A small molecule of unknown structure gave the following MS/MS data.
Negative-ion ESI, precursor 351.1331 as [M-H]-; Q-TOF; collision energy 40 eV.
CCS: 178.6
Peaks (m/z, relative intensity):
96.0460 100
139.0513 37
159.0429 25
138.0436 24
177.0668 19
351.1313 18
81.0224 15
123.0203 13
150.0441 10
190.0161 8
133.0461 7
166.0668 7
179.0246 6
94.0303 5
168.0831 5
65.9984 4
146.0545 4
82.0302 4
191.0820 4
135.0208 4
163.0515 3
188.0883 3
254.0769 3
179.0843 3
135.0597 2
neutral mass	352.1399
precursor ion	C18H18F3N2O2-
formula	C18H19F3N2O2
groups	amide, benzene ring, trifluoromethyl
smiles	C(=O)(NC1CCCC1c1ccccc1C(F)(F)F)c1c(C)noc1C
